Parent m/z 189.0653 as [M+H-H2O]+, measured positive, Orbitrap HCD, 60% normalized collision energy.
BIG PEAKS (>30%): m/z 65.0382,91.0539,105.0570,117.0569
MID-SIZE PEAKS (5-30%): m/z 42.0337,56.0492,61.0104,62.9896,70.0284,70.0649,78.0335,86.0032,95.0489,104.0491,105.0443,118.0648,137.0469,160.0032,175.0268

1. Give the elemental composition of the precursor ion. C10H9N2O2+
2. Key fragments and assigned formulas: 117.0569 C8H7N+; 105.0570 C7H7N+; 56.0492 C3H6N+
3. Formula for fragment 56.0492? C3H6N+
4. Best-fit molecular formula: C10H10N2O3
5. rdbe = 7
6. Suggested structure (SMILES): O=C(O)c1cccc(N2CCNC2=O)c1
